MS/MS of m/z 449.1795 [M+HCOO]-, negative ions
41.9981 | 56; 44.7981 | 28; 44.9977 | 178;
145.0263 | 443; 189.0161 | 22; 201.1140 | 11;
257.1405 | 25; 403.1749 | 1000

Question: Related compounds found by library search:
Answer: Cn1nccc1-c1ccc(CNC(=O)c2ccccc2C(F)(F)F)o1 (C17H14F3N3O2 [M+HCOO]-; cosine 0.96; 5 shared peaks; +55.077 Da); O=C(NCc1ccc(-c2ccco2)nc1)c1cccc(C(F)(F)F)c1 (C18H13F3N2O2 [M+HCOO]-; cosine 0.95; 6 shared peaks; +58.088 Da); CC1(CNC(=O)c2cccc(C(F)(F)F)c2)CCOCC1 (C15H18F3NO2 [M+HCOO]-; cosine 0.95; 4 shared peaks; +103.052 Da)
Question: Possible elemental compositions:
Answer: C20H27F3O5 (+0.6 ppm), C16H32ClF2N2O3P (+1.4 ppm), C21H23F3N4O (-2.7 ppm); 61 CHNOPSFCl formulas within 5 ppm
Question: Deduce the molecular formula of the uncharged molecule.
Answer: C21H23F3N4O
Question: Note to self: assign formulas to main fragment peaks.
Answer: 403.1749 C21H22F3N4O-; 145.0263 C7H4F3-; 41.9981 CNO-
Question: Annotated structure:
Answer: O=C(NC1CCN(c2cc3c(nn2)CCCC3)CC1)c1cccc(C(F)(F)F)c1
Question: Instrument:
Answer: Orbitrap ID-X, MSn scans merged into one pseudo-MS2
Question: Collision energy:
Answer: stepped or merged NCE 15/20/40/60
